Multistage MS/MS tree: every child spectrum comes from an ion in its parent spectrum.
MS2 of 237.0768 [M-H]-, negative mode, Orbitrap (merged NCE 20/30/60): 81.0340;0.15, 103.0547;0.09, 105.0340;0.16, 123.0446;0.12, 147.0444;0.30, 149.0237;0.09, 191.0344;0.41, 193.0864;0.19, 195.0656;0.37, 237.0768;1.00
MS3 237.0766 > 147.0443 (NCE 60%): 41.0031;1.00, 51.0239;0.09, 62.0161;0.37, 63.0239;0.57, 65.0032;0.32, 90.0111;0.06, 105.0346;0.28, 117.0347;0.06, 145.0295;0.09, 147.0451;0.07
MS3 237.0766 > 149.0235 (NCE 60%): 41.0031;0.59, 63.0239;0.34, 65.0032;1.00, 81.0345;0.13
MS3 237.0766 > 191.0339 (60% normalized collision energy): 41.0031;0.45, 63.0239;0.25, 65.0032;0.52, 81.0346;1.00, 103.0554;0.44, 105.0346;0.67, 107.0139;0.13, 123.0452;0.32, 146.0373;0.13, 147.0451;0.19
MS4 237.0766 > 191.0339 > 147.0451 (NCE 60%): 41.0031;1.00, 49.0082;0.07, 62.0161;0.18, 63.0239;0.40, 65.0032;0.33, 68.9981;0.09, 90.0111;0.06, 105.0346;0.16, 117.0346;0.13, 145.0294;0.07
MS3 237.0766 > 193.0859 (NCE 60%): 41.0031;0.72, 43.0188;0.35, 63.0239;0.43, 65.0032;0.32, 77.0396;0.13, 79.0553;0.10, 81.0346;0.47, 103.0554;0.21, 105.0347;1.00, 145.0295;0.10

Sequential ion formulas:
C12H13O5- -(C3H6O3)-> C9H7O2-
C12H13O5- -(C4H8O2)-> C8H5O3-
C12H13O5- -(C2H6O)-> C10H7O4- -(CO2)-> C9H7O2-
C12H13O5- -(CO2)-> C11H13O3-
{"formula": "C12H14O5", "np_class": "Polyketides; Aromatic polyketides", "name": "Curvulin", "smiles": "CCOC(=O)Cc1cc(O)cc(O)c1C(C)=O", "main_family": "Pleosporaceae"}
